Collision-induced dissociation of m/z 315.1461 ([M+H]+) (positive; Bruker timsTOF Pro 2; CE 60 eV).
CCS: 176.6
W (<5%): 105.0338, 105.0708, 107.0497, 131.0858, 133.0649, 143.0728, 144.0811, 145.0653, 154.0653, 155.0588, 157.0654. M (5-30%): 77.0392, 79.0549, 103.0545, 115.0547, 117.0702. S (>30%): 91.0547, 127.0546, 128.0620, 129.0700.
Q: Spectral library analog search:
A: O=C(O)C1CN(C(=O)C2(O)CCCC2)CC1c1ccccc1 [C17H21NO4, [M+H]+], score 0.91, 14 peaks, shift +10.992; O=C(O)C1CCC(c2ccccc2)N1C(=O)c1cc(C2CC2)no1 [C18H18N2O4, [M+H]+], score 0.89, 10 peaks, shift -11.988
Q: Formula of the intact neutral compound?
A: C16H18N4O3
Q: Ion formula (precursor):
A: C16H19N4O3+
Q: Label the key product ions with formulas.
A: 129.0700 C10H9+; 128.0620 C10H8+; 127.0546 C10H7+; 117.0702 C9H9+; 115.0547 C9H7+; 91.0547 C7H7+; 79.0549 C6H7+; 77.0392 C6H5+
Q: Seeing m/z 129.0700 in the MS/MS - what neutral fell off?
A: C6H10N4O3
Q: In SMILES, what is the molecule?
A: O=C(O)C1CN(C(=O)CCn2ccnn2)CC1c1ccccc1
